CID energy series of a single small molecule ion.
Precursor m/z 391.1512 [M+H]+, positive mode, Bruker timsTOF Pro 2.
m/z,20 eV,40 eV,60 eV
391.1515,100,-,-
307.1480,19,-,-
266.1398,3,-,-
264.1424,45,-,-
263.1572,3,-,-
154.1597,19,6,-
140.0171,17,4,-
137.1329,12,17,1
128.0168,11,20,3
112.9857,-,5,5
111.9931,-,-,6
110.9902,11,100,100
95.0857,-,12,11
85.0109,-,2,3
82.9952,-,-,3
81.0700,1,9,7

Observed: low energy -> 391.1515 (C20H27N2O2S2+) base peak; high energy -> 110.9902 (C5H3OS+) base peak.
Which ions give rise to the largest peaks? 307.1480 C16H23N2O2S+, 264.1424 C15H22NOS+, 154.1597 C10H20N+, 140.0171 C6H6NOS+, 137.1329 C10H17+, 128.0168 C5H6NOS+, 110.9902 C5H3OS+, 95.0857 C7H11+
Assigned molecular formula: C20H26N2O2S2
Deduced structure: CC1(C)CC(NC(=O)c2cccs2)CC(C)(CNC(=O)c2cccs2)C1
